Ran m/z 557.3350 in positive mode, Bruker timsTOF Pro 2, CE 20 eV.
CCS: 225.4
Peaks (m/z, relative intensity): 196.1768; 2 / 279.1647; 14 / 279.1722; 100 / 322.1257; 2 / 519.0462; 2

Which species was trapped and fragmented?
[2M+H]+
Formula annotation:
C15H22N2O3
Fragment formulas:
279.1722 C15H23N2O3+
